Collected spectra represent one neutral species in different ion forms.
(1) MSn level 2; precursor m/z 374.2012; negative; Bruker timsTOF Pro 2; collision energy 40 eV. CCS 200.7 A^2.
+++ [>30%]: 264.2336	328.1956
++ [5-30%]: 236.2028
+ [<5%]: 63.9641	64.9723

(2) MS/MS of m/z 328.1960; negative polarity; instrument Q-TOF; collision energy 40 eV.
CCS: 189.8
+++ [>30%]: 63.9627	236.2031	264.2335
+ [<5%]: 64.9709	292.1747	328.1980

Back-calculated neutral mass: 329.2030 from 374.2012 as [M+HCOO]-; 329.2033 from 328.1960 as [M-H]-.
{"formula": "C17H31NO3S", "fragments": "from the [M-H]- precursor, 264.2335 C17H30NO-; 236.2031 C15H26NO-; 63.9627 O2S-", "smiles": "CCC(C)(C)C1CCC(NC(=O)C2CCS(=O)(=O)CC2)CC1"}
